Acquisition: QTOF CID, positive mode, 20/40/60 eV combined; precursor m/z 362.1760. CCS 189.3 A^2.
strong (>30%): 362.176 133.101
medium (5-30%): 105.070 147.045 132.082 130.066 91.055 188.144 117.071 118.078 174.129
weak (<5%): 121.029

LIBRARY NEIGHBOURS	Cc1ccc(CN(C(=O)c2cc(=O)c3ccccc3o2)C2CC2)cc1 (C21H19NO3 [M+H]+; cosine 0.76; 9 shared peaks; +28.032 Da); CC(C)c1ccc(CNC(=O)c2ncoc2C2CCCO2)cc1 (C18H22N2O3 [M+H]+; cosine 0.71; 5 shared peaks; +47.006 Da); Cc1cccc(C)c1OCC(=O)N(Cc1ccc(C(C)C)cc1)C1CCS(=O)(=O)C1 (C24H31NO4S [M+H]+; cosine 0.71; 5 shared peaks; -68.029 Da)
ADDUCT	[M+H]+
FORMULA	C23H23NO3
PRECURSOR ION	C23H24NO3+
FRAGMENTS	188.144 C13H18N+, 147.045 C9H7O2+, 133.101 C10H13+, 105.070 C8H9+, 91.055 C7H7+
DIAGNOSTIC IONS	91.055 = benzyl/tropylium
GROUPS	amide, benzene ring
SMILES	c1cc(CN(C(=O)c2cc(=O)c3ccccc3o2)C2CC2)ccc1C(C)C
NAME	N-cyclopropyl-4-oxo-N-{[4-(propan-2-yl)phenyl]methyl}-4H-chromene-2-carboxamide
